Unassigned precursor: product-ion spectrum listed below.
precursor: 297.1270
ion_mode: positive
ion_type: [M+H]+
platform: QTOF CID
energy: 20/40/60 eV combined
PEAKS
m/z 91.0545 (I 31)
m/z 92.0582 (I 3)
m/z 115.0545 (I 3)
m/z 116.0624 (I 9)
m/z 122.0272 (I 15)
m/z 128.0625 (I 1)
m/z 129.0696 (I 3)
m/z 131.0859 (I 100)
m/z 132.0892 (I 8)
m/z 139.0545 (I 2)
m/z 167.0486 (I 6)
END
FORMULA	C14H20N2O3S
SMILES	CC(NS(C)(=O)=O)C(=O)NC1c2ccccc2CC1C
